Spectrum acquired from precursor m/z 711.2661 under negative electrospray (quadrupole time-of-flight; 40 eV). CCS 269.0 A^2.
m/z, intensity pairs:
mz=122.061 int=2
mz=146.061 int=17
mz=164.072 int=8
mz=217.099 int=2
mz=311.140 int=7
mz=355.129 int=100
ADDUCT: [2M-H]-
FORMULA: C19H20N2O5
SMILES: Cc1oc(CNC(=O)CCN2C(=O)CCc3ccccc32)cc1C(=O)O
NAME: 2-methyl-5-{[3-(2-oxo-1,2,3,4-tetrahydroquinolin-1-yl)propanamido]methyl}furan-3-carboxylic acid
